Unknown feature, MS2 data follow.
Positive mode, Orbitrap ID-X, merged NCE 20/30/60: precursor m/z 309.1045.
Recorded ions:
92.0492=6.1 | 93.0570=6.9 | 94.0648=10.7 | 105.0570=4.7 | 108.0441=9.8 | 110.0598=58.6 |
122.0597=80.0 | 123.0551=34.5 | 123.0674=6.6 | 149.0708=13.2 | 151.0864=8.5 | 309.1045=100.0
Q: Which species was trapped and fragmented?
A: [M+H]+
Q: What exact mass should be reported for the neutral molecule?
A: 308.0972
Q: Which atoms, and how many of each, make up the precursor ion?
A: C15H15F2N2O3+
Q: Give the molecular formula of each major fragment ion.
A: 151.0864 C8H11N2O+, 149.0708 C8H9N2O+, 123.0551 C6H7N2O+, 122.0597 C7H8NO+, 110.0598 C6H8NO+, 108.0441 C6H6NO+, 94.0648 C6H8N+, 93.0570 C6H7N+
Q: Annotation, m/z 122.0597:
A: C7H8NO+
Q: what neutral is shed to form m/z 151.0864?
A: C7H4F2O2
Q: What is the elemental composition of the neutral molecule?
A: C15H14F2N2O3
Q: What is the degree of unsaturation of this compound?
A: 9
Q: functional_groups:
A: amide; methoxy; benzene ring; pyridine; aryl fluoride
Q: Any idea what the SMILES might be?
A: COc1ncccc1CNC(=O)COc1ccc(F)c(F)c1
Q: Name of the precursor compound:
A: 2-(3,4-DIFLUOROPHENOXY)-N-[(2-METHOXYPYRIDIN-3-YL)METHYL]ACETAMIDE
